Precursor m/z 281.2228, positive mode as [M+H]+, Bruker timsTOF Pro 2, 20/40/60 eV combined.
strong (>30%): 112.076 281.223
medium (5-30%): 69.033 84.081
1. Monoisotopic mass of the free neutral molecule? 280.2151
2. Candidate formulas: C9H28N8S (-0.9 ppm), C16H28N2O2 (+1.6 ppm), C11H29ClN6 (+4.6 ppm), C9H25FN8O (+7.1 ppm); 5 CHNOPSFCl formulas within 10 ppm
3. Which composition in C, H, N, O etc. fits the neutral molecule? C16H28N2O2
4. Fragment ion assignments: 112.076 C6H10NO+; 84.081 C5H10N+; 69.033 C4H5O+
5. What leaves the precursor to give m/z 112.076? C10H19NO
6. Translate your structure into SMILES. N1(CCN2CCCC2=O)CCOC(C2CCCCC2)C1
